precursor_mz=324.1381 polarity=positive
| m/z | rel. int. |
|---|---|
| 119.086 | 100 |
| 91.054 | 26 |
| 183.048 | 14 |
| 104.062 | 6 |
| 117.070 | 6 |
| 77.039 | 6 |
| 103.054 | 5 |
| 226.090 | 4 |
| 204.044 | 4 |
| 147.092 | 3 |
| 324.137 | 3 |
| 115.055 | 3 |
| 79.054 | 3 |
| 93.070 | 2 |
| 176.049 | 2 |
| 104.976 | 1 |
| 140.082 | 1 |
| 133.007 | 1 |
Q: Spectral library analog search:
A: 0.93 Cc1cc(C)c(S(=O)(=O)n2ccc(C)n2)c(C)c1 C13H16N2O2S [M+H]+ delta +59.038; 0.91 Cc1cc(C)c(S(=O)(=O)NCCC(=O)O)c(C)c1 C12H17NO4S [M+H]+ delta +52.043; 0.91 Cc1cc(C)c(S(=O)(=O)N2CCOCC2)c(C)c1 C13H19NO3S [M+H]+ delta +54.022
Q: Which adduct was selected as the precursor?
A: [M+H]+
Q: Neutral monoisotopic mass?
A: 323.1304
Q: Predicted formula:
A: C15H21N3O3S
Q: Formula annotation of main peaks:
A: 226.090 C11H16NO2S+, 204.044 C6H10N3O3S+, 183.048 C9H11O2S+, 119.086 C9H11+, 117.070 C9H9+, 104.062 C8H8+, 103.054 C8H7+, 77.039 C6H5+
Q: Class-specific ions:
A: 77.039 = phenyl
Q: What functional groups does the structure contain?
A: sulfonamide; benzene ring
Q: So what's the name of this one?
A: N-[(3-ethyl-1,2,4-oxadiazol-5-yl)methyl]-N,2,4,6-tetramethylbenzene-1-sulfonamide
Q: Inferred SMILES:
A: CCc1noc(CN(C)S(=O)(=O)c2c(C)cc(C)cc2C)n1
Q: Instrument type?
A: Bruker timsTOF Pro 2
Q: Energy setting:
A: stepped 20/40/60 eV
Q: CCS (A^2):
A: 171.9
